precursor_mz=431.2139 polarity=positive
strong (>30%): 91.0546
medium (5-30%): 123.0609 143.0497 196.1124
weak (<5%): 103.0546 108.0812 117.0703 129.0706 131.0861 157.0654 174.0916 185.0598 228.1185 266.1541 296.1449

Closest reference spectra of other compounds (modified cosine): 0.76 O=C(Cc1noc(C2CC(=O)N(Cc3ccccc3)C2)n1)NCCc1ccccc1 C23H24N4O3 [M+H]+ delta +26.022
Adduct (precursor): [M+H]+
What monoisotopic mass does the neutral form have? 430.2057
Neutral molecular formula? C27H27FN2O2
Motif-indicating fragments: 91.0546 = benzyl/tropylium
Groups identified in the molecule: amide, lactam, benzene ring, aryl fluoride
Inferred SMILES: O=C(NCCc1ccc(F)cc1)C1CCC(=O)N(Cc2ccccc2)C1c1ccccc1
Instrument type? Bruker timsTOF Pro 2
CE: 40 eV
Collision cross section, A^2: 199.5
